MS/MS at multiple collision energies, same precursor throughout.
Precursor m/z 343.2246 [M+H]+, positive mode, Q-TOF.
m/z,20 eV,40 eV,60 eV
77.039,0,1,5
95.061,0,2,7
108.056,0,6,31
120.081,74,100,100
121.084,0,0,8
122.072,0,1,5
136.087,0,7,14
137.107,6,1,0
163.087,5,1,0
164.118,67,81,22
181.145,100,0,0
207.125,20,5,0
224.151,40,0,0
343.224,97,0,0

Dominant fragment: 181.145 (C9H17N4+) at low energy, 120.081 (C8H10N+) at high energy.
Note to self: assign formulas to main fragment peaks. 224.151 C10H18N5O+; 207.125 C10H15N4O+; 181.145 C9H17N4+; 164.118 C9H14N3+; 136.087 C7H10N3+; 120.081 C8H10N+; 108.056 C5H6N3+. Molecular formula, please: C18H26N6O. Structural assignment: Cc1cnccc1CCNC(=O)NC1CCCN(c2cnn(C)c2)C1.
